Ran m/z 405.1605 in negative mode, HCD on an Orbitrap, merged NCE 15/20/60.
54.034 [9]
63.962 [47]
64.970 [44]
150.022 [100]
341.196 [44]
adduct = [M-H]-
formula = C19H26N4O4S
fragments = 63.962 O2S-; 54.034 C3H4N-
smiles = CCCc1cc(C(=O)Nc2ccc(CS(=O)(=O)N3CCOCC3)cc2)n(C)n1
